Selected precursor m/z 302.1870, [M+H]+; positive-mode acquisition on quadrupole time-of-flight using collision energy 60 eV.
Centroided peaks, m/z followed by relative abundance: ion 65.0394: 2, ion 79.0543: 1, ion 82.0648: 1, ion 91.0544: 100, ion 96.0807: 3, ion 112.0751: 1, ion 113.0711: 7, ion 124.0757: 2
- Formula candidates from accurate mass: C12H26F3N3S (-0.8 ppm), C9H25ClFN7O (+1.4 ppm), C17H23N3O2 (+2.3 ppm), C11H25F2N3O4 (-5.3 ppm), C12H23F4N3O (+6.6 ppm); 15 CHNOPSFCl formulas within 10 ppm
- Molecular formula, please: C17H23N3O2
- Candidate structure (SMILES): CCC(NC(=O)N1CCC2(CNC(=O)C2)C1)c1ccccc1
